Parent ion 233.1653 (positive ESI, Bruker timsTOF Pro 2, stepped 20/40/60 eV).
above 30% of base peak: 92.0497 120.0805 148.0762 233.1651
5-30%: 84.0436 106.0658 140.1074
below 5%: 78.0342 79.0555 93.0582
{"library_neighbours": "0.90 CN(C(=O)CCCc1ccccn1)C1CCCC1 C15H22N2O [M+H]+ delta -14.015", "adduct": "[M+H-H2O]+", "neutral_mass": "250.1681", "candidate_formulas": "C14H22N2O2 (+1.8 ppm), C12H27O3P (-4.8 ppm), C7H19FN8O (+8.0 ppm); 7 CHNOPSFCl formulas within 10 ppm", "formula": "C14H22N2O2", "fragments": "148.0762 C9H10NO+, 140.1074 C8H14NO+, 120.0805 C8H10N+, 106.0658 C7H8N+, 93.0582 C6H7N+, 92.0497 C6H6N+, 84.0436 C4H6NO+, 78.0342 C5H4N+", "smiles": "C(CC(=O)NCC(O)C(C)C)Cc1ccccn1"}
